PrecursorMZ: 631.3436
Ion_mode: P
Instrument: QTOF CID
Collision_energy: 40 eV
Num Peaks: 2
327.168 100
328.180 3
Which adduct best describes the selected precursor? [2M+Na]+. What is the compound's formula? C17H24N2O3. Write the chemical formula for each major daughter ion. 327.168 C17H24N2NaO3+.
